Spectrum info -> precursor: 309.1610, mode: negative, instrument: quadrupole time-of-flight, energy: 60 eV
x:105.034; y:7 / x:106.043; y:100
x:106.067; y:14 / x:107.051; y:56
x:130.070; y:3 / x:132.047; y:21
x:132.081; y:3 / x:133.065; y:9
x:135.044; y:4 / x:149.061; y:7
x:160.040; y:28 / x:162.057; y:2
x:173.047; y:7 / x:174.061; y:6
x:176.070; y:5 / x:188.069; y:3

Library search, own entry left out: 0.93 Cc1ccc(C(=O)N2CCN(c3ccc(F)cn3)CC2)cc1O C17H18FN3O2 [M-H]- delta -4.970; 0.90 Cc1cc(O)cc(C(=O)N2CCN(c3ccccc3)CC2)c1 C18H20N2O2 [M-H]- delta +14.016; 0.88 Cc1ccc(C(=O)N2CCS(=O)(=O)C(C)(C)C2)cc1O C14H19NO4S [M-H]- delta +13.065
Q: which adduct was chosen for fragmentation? [M-H]-
Which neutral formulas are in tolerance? C19H22N2O2 (+0.5 ppm), C12H27FN4S2 (+7.0 ppm), C7H19F5N8 (+9.6 ppm); 27 CHNOPSFCl formulas within 10 ppm
Which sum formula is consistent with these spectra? C19H22N2O2
Equivalents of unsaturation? 10
Which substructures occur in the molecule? amide; phenol; aniline nitrogen; benzene ring; piperazine
SMILES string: Cc1cccc(N2CCN(C(=O)c3ccc(C)c(O)c3)CC2)c1
